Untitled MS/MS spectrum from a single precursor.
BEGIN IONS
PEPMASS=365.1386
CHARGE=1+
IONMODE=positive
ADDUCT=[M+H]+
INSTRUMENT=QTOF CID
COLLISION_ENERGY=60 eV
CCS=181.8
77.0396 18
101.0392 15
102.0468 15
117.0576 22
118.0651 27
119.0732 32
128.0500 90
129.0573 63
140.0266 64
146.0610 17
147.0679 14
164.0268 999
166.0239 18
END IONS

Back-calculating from [M+H]+, 365.1386 - 1.0073 yields a neutral mass of 364.1313 Da.
109 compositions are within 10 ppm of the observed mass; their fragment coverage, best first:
C15H20N6O3S -1.2 ppm, 100%
C13H14F2N10O -1.9 ppm, 100%
C15H17F5N4O -2.6 ppm, 100%
C17H21ClN4O3 +3.0 ppm, 100%
C16H21N4O4P +3.5 ppm, 100%
C17H21ClN4O3 and C15H20N6O3S tie on the fragments. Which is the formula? C17H21ClN4O3 (+3.0 ppm, RDBE 9).
Main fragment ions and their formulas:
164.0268 C9H7ClN+, loss of C8H15N3O3
140.0266 C7H7ClN+, loss of C10H15N3O3
129.0573 C9H7N+, loss of C8H15ClN3O3
128.0500 C9H6N+, loss of C8H16ClN3O3
119.0732 C8H9N+, loss of C9H13ClN3O3
Fragment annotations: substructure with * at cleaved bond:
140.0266 *CNc1ccc(Cl)cc1*
119.0732 *c1ccc(NCC)c(*)c1
Taken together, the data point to COC1CC(c2nc(C)no2)N(C(=O)c2cc(Cl)ccc2NCC)C1 (C17H21ClN4O3).
